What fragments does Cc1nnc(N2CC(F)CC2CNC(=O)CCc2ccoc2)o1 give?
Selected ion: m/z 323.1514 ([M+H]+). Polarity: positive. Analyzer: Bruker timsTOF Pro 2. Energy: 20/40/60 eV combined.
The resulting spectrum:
{323.1520, 1000}
{201.1155, 949}
{159.1047, 291}
{183.1049, 257}
{179.0822, 247}
{184.0908, 235}
{102.0720, 151}
{83.0248, 103}
{82.0661, 101}
{81.0343, 84}
{95.0497, 80}
{145.0780, 61}
{156.0942, 53}
{163.0987, 52}
{305.1416, 49}
{144.0706, 39}
Collision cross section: 171.1
